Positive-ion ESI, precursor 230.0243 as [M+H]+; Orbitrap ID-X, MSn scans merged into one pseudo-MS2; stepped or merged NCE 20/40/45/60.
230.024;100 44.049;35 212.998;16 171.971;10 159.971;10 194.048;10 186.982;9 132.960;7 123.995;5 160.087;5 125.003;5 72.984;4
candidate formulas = C9H9Cl2N3 (-1.4 ppm), C5H12NO5PS (-1.6 ppm), C7H5ClFN5O (+1.6 ppm); 10 CHNOPSFCl formulas within 5 ppm
formula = C9H9Cl2N3
precursor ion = C9H10Cl2N3+
fragments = 212.998 C9H7Cl2N2+, 171.971 C7H4Cl2N+, 44.049 C2H6N+
rdbe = 6
smiles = Clc1cccc(Cl)c1NC1=NCCN1
name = clonidine
